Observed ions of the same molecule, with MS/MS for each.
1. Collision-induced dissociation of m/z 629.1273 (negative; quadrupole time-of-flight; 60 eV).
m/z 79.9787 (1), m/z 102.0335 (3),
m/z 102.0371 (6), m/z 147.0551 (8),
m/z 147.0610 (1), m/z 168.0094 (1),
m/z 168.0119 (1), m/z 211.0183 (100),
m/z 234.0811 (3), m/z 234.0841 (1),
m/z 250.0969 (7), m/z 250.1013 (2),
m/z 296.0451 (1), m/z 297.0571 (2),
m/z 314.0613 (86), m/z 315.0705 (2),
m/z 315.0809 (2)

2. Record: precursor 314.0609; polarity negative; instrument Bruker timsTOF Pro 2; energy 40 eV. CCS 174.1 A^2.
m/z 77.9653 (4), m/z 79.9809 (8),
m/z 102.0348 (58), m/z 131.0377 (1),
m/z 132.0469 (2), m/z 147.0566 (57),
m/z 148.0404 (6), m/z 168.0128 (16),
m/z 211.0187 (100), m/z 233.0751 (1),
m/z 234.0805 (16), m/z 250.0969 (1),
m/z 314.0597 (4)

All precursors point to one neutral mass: 315.0673 from 629.1273 as [2M-H]-, 315.0682 from 314.0609 as [M-H]-.
{"formula": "C15H13N3O3S", "fragments": "from the [2M-H]- precursor, 211.0183 C8H7N2O3S-; 147.0551 C8H7N2O-; 102.0335 C7H4N-", "name": "3-cyano-N-(4-methyl-3-sulfamoylphenyl)benzamide", "smiles": "Cc1ccc(NC(=O)c2cccc(C#N)c2)cc1S(N)(=O)=O"}
